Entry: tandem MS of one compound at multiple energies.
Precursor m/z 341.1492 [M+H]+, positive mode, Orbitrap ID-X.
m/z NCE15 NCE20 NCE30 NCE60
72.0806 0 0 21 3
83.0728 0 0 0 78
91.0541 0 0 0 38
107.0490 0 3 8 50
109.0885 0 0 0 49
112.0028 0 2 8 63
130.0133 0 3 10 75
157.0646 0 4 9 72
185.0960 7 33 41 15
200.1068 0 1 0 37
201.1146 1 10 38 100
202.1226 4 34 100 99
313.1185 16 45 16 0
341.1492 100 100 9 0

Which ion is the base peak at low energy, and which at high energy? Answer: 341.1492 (C19H21N2O4+) and 201.1146 (C13H15NO+), respectively.
Write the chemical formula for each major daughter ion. 313.1185 C17H17N2O4+, 202.1226 C13H16NO+, 201.1146 C13H15NO+, 200.1068 C13H14NO+, 185.0960 C13H13O+, 157.0646 C11H9O+, 112.0028 C4H2NO3+, 109.0885 C7H11N+
MolecularFormula: C19H20N2O4
Candidate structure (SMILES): CCOc1nc(C(=O)N2CCCC3(C=Cc4ccccc4O3)C2)co1
